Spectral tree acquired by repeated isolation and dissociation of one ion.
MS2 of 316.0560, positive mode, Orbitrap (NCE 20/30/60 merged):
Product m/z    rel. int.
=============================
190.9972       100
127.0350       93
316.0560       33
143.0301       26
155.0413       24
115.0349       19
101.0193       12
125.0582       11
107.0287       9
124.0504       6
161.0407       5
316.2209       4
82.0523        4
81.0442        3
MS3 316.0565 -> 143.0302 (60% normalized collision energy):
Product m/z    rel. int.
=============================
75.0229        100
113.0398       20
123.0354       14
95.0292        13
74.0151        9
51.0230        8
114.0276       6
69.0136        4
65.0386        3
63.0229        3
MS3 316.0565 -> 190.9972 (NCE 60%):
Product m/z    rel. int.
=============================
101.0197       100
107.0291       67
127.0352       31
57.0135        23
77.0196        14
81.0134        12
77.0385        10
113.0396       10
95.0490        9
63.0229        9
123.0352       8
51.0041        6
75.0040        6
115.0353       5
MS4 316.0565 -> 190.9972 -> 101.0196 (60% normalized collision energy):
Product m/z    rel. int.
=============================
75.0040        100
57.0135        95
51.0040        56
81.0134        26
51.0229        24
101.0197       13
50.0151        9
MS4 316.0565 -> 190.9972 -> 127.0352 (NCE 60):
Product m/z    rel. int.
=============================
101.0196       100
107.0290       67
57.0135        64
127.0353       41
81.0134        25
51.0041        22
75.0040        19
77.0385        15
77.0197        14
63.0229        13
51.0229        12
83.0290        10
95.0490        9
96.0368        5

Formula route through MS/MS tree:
C12H12F2N3O3S+ -(C5H7N3O)-> C7H5F2O2S+ -(O2S)-> C7H5F2+
1. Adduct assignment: [M+H]+
2. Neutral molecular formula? C12H11F2N3O3S
3. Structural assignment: C1(c2nnc(NS(=O)(=O)c3cc(F)c(C)cc3F)o2)CC1
